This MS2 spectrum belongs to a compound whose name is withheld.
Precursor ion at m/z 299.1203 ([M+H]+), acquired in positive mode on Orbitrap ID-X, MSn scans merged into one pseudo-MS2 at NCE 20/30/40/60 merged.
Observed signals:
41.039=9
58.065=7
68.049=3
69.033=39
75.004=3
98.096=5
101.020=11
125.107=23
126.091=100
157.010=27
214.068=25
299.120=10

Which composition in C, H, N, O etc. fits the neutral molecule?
C14H16F2N2O3
Which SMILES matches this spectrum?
CC(CN1CCCC1=O)NC(=O)c1c(F)ccc(O)c1F
What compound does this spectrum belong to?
2,6-difluoro-3-hydroxy-N-[1-(2-oxopyrrolidin-1-yl)propan-2-yl]benzamide
